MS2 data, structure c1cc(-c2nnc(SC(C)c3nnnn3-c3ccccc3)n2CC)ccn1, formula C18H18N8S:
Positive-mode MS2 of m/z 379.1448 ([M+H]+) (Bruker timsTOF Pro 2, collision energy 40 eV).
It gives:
77.039 (7), 92.050 (4), 104.050 (3), 105.045 (11), 118.053 (6), 119.060 (3), 145.076 (50), 178.031 (4), 179.039 (100), 205.055 (11), 207.070 (11), 233.086 (2)
